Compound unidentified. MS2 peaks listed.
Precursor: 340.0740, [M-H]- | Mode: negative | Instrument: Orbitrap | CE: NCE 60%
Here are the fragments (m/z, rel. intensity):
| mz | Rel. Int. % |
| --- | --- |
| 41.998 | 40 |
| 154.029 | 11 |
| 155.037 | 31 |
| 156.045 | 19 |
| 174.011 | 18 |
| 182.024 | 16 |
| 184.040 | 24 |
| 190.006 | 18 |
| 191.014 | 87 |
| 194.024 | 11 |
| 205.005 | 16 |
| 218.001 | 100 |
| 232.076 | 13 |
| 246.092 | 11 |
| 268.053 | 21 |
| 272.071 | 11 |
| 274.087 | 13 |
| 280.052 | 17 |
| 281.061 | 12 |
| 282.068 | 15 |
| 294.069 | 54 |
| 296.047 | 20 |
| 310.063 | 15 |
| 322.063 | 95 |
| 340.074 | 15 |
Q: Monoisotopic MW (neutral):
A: 341.0819
Q: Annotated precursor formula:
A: C19H15ClNO3-
Q: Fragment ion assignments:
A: 322.063 C19H13ClNO2-, 296.047 C17H11ClNO2-, 294.069 C18H13ClNO-, 268.053 C16H11ClNO-, 218.001 C11H5ClNO2-, 184.040 C11H6NO2-, 155.037 C10H5NO-, 41.998 CNO-
Q: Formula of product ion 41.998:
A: CNO-
Q: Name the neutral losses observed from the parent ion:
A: H2O (water) to 322.063
Q: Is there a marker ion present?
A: 41.998 = cyanate
Q: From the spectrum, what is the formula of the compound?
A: C19H16ClNO3
Q: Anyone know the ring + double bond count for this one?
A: 12
Q: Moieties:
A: amide; alcohol; benzene ring; furan; aryl chloride
Q: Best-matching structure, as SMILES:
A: Cc1cccc(C(=O)Nc2ccc(-c3ccc(CO)o3)c(Cl)c2)c1
